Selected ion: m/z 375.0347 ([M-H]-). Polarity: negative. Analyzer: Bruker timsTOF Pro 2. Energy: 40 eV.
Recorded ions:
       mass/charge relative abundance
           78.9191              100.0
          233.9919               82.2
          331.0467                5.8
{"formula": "C17H17BrN2O3", "fragments": "331.0467 C16H16BrN2O-, 233.9919 C11H9BrN-, 78.9191 Br-", "smiles": "Cn1c(C(=O)N2CCC(C(=O)O)C2)ccc1-c1ccccc1Br"}
